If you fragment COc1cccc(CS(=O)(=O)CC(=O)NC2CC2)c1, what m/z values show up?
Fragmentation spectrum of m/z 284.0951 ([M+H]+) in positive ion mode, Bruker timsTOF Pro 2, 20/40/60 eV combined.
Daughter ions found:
- INTENSE (over 30%): 121.0655 [C8H9O+]
- MODERATE (5 to 30%): 77.0385 [C6H5+]	91.0541 [C7H7+]	106.0421 [C7H6O+]	161.0958
- FAINT (up to 5%): 131.0476
CCS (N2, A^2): 157.7
